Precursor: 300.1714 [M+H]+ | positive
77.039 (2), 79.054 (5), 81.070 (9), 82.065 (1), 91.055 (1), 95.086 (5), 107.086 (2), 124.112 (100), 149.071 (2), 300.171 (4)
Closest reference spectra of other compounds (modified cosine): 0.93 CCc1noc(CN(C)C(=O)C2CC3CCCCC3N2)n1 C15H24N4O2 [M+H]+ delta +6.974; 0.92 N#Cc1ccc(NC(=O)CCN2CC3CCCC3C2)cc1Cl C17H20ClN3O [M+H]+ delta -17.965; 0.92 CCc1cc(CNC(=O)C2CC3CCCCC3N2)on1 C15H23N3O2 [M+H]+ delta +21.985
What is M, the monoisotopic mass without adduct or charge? 299.1634
Give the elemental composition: C17H21N3O2
Fragmentation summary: 124.112 C8H14N+; 95.086 C7H11+; 81.070 C6H9+; 79.054 C6H7+
Which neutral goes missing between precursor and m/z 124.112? C9H8N2O2
Any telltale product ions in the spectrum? 77.039 = phenyl
What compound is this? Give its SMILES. COc1ccc(-c2noc(C3CC4(CCCC4)CN3)n2)cc1
MS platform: Bruker timsTOF Pro 2
CE: 20/40/60 eV combined
Collision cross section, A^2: 181.1
